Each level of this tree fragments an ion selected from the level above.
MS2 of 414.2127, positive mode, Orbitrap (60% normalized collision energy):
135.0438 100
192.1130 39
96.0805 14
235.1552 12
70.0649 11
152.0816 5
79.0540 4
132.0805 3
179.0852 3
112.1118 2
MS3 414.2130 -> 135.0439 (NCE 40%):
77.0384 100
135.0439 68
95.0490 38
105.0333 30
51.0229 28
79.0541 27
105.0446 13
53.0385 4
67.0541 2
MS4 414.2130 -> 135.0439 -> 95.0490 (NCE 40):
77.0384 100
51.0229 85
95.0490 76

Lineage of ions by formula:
C21H28N5O4+ -(C13H21N5O2)-> C8H7O2+ -(C2O)-> C6H7O+
Adduct: [M+H]+
Formula: C21H27N5O4
Smiles: Cn1nc(C2CCN(CC(=O)NCc3ccc4c(c3)OCO4)CC2)n(C2CC2)c1=O
